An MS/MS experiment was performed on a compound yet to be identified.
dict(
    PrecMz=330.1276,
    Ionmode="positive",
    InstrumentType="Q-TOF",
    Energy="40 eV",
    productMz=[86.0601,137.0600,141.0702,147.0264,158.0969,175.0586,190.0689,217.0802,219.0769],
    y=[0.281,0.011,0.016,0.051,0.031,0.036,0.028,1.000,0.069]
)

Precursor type [M+H]+; M(neutral) = 330.1276 - 1.0073 = 329.1203 Da.
formula_candidates=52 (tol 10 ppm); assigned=C17H19N3O2S; error=+1.6 ppm; rdbe=10
What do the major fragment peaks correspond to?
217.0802 C12H13N2S+, loss of C5H7NO2
86.0601 C4H8NO+, loss of C13H12N2OS
Putative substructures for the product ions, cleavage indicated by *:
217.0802 *Nc1nc(-c2ccc3c(c2)CCC3)cs1
86.0601 *C1COCCN1
ID: C(=O)(Nc1nc(-c2ccc3c(c2)CCC3)cs1)C1COCCN1  FORMULA: C17H19N3O2S
